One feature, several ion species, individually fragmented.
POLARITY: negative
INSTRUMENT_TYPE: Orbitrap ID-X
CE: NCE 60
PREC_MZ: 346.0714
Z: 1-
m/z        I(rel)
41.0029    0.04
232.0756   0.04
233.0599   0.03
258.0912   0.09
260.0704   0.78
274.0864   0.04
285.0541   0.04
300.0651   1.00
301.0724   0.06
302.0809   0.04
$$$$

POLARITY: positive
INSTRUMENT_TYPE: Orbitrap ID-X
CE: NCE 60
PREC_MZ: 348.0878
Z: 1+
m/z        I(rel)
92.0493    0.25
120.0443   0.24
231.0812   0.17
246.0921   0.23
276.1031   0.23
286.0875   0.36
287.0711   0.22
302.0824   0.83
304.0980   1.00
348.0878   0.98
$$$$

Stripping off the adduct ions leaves 347.0787 from 346.0714 as [M-H]-; 347.0805 from 348.0878 as [M+H]+.
1. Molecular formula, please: C20H13NO5
2. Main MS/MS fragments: from the [M-H]- precursor, 302.0809 C19H12NO3-, 301.0724 C19H11NO3-, 300.0651 C19H10NO3-, 285.0541 C19H9O3-, 258.0912 C18H12NO-
3. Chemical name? 5-Aminofluorescein
4. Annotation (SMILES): Nc1ccc2c(c1)C(=O)OC21c2ccc(O)cc2Oc2cc(O)ccc21
